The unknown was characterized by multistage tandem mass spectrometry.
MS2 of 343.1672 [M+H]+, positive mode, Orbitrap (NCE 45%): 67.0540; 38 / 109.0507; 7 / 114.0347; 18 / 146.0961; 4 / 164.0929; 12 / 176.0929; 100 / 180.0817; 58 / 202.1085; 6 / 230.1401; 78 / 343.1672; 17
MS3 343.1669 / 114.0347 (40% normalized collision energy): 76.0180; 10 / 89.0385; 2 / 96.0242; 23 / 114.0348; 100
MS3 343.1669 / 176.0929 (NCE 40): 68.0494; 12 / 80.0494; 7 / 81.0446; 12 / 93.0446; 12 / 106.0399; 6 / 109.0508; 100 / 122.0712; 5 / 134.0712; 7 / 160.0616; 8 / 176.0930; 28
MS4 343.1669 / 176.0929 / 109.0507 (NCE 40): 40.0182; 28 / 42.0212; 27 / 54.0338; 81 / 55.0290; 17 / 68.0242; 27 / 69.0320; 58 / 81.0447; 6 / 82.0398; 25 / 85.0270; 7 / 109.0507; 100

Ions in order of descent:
C17H20FN6O+, minus C12H15N5 gives C5H5FNO+
C17H20FN6O+, minus C9H10FNO gives C8H10N5+
{"formula": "C17H19FN6O", "smiles": "Cc1nc2ncnn2c(N2CCC(COc3ccc(F)cn3)C2)c1C"}
